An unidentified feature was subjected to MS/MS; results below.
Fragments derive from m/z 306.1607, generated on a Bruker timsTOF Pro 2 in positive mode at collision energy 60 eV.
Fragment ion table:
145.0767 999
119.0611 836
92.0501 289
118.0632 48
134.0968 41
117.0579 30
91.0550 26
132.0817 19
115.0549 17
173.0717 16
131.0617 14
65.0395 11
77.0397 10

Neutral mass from [M+H]+: 306.1607 - 1.0073 = 305.1534 Da.
23 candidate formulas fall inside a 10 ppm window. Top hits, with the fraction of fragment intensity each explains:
C16H20FN3O2 -1.7 ppm, 98%
C19H19N3O +2.0 ppm, 98%
C9H17F2N9O +3.3 ppm, 55%
C12H16FN9 +7.1 ppm, 97%
C16H23N3OS -9.0 ppm, 98%
While C19H19N3O and C16H20FN3O2 explain an equal share of the peaks, the assignment goes to C19H19N3O (+2.0 ppm, RDBE 12).
Interpretation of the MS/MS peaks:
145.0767 C9H9N2+, loss of C10H11NO
134.0968 C9H12N+, loss of C10H8N2O
119.0611 C7H7N2+, loss of C12H13NO
Assign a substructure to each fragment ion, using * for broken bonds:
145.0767 *Cc1cn2cccc(C)c2n1
134.0968 *N1CCc2ccc(C)cc21
119.0611 *c1cn2cccc(*)c2n1
Confirmed: Cc1ccc2c(c1)N(C(=O)Cc1cn3cccc(C)c3n1)CC2 (C19H19N3O).
